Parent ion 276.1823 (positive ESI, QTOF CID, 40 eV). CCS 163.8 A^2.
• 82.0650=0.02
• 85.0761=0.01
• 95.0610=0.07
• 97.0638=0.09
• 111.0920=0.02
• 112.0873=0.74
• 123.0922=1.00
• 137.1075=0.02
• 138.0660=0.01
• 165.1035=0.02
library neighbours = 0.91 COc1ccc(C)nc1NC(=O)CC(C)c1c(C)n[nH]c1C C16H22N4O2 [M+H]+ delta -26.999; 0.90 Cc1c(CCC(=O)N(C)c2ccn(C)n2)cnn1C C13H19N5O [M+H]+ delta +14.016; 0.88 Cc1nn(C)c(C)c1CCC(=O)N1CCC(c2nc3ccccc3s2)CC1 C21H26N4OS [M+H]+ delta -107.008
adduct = [M+H]+
candidate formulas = C14H21N5O (+1.5 ppm), C13H26ClN3O (-5.1 ppm), C13H25NO5 (+6.4 ppm); 7 CHNOPSFCl formulas within 10 ppm
formula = C14H21N5O
fragments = 123.0922 C7H11N2+; 112.0873 C5H10N3+; 95.0610 C5H7N2+
smiles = Cc1cc(NC(=O)CCc2c(C)nn(C)c2C)n(C)n1
